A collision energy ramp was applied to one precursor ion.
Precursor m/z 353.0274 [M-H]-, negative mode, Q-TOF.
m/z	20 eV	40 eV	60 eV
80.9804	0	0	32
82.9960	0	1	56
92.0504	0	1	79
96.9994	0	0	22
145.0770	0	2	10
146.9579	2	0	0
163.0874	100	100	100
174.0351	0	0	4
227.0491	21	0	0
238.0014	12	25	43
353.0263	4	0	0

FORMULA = C14H14N2O5S2
SMILES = c1cccc(N(CCC(N)=O)S(=O)(=O)c2cc(C(=O)O)cs2)c1
